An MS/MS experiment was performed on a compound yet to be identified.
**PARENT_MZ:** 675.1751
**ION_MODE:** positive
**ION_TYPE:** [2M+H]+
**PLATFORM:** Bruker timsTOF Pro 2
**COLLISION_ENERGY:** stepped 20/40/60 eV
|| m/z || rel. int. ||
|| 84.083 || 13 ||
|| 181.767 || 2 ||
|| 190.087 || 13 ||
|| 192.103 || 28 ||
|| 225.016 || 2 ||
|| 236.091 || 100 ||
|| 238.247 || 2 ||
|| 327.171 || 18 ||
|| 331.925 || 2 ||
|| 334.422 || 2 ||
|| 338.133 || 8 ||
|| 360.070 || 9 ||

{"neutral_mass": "337.0829", "precursor_ion": "C30H33Cl2N6O8+", "diagnostic_ions": "84.083 = tetrahydropyridinium (piperidine type)", "formula": "C15H16ClN3O4", "rdbe": "9", "smiles": "O=C(O)C1CCCCN1C(=O)c1ccc(Cn2cc(Cl)cn2)o1"}
